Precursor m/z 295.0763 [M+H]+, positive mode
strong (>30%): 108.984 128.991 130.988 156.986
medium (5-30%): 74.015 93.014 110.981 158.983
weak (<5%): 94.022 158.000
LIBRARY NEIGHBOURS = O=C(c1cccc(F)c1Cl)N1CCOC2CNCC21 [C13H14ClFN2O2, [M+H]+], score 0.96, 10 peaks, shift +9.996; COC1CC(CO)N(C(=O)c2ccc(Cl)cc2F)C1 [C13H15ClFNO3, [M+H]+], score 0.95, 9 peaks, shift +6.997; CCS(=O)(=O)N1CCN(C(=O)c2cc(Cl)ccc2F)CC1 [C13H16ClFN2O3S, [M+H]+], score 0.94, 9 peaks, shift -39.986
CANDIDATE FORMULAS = C16H13F3S (+0.1 ppm), C15H16Cl2N2 (-0.1 ppm), C13H12ClFN4O (+2.2 ppm), C8H12F2N6O2S (-6.9 ppm), C12H13F3O5 (-8.4 ppm); 56 CHNOPSFCl formulas within 10 ppm
FORMULA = C13H12ClFN4O
SMILES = O=C(Nc1nnc2n1CCCC2)c1c(F)cccc1Cl
INSTRUMENT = Bruker timsTOF Pro 2
COLLISION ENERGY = 60 eV
CCS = 162.9
